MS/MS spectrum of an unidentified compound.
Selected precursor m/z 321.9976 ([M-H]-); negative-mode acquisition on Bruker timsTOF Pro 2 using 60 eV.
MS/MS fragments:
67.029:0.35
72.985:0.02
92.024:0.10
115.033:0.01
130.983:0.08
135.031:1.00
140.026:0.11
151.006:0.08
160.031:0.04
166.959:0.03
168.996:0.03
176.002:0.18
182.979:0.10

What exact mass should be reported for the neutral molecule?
323.0044
Loss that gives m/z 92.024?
C8H4ClFN2OS
Empirical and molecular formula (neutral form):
C12H7ClFN5OS
So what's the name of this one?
N-[5-(2-chloro-6-fluorophenyl)-1,3,4-thiadiazol-2-yl]-1H-pyrazole-3-carboxamide
SMILES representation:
c1cc(C(=O)Nc2nnc(-c3c(F)cccc3Cl)s2)n[nH]1
